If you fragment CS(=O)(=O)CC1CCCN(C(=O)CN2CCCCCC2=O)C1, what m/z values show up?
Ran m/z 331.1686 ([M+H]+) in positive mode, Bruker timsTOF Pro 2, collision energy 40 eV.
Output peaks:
strong (>30%): 126.092 [C7H12NO+] 98.097 [C6H12N+]
medium (5-30%): 154.088 [C8H12NO2+]
weak (<5%): 178.090 [C7H16NO2S+]
